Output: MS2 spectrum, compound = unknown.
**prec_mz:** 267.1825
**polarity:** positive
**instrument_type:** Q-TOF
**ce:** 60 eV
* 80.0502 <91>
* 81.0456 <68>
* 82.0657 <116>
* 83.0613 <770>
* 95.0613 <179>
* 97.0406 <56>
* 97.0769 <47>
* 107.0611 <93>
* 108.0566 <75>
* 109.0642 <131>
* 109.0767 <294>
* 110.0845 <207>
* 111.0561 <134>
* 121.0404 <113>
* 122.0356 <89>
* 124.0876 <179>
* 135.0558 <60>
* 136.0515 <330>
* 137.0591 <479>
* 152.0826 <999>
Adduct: [M+H]+
Best-fit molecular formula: C13H22N4O2
Which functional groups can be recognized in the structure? alcohol; urea; pyrazole
Canonical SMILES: Cc1nn(C)c(C)c1NC(=O)N(C)CC1(O)CCC1
